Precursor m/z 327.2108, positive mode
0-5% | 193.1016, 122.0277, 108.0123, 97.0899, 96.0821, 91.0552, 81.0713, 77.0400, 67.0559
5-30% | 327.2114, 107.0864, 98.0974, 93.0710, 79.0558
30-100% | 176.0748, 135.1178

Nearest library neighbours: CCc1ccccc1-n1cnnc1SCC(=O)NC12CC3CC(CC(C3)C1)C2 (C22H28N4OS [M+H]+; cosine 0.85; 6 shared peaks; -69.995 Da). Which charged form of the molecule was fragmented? [M+H]+. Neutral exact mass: 326.2028. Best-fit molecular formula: C17H30N2O2S. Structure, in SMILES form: CS(=O)(=O)N1CCC(CNC2CC3CC2C2CCCC32)CC1. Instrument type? Bruker timsTOF Pro 2. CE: 40 eV. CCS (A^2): 176.1.
